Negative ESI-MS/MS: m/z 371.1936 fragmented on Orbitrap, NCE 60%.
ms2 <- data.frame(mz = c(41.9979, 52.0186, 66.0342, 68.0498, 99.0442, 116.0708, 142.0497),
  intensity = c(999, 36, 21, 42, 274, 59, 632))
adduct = [M-H]-
formula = C16H28N4O6
smiles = CC(C)C(NC(=O)N1CCN(C(=O)NC(C(=O)O)C(C)C)CC1)C(=O)O
